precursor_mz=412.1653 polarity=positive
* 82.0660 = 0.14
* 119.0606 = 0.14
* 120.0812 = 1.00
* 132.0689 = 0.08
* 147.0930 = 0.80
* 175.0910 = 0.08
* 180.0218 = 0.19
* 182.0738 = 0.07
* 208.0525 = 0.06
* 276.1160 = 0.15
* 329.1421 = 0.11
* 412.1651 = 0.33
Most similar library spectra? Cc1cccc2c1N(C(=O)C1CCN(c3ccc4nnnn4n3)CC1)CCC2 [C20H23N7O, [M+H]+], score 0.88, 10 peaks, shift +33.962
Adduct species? [M+H]+
Possible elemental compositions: C21H25F3NO2P (+1.3 ppm), C20H22ClN7O (+1.4 ppm), C14H26FN5O6S (-1.8 ppm), C21H17N9O (+5.9 ppm), C12H23F2N9O3S (-7.9 ppm); 134 CHNOPSFCl formulas within 10 ppm
Candidate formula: C20H22ClN7O
Fragment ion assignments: 276.1160 C16H19ClNO+, 208.0525 C11H11ClNO+, 182.0738 C10H13ClN+, 180.0218 C9H7ClNO+, 132.0689 C8H8N2+, 120.0812 C8H10N+, 119.0606 C7H7N2+, 82.0660 C5H8N+
Resolved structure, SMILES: Cc1c(Cl)ccc2c1N(C(=O)C1CCN(c3ccc4nnnn4n3)CC1)CCC2
Which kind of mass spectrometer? Bruker timsTOF Pro 2
CE: 40 eV
Collision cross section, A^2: 201.5
